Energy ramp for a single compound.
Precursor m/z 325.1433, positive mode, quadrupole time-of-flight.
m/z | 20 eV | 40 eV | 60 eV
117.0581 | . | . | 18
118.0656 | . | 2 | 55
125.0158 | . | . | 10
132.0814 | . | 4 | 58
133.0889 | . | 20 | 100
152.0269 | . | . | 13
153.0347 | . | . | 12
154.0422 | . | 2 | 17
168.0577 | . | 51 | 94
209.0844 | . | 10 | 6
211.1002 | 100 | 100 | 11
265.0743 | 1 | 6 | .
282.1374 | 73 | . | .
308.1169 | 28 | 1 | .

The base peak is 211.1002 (C11H16ClN2+) when the collision energy is low and 133.0889 (C9H11N+) when it is high.
- Ion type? [M+H]+
- Label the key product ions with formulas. 308.1169 C15H19ClN3O2+; 282.1374 C14H21ClN3O+; 211.1002 C11H16ClN2+; 209.0844 C11H14ClN2+; 168.0577 C9H11ClN+; 154.0422 C8H9ClN+; 152.0269 C8H7ClN+; 133.0889 C9H11N+
- Proposed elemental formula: C15H21ClN4O2
- In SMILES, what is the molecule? c1(N2CCN(C(=O)C(C)NC(N)=O)CC2)cccc(Cl)c1C
